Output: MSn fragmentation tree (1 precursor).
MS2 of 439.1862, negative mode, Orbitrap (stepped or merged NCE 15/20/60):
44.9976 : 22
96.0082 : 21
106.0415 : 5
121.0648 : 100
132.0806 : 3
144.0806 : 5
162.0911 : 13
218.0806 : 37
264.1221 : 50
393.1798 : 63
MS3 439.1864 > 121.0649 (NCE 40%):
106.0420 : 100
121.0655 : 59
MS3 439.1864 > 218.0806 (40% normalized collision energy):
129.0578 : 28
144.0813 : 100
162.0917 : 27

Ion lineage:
C24H27N2O6- -(C16H18N2O5)-> C8H9O-
C24H27N2O6- -(C12H15NO3)-> C12H12NO3-
{"adduct": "[M+HCOO]-", "formula": "C23H26N2O4", "smiles": "c1cc(CC)ccc1OCC(=O)NC(Cc1c[nH]c2ccccc12)C(=O)OCC"}
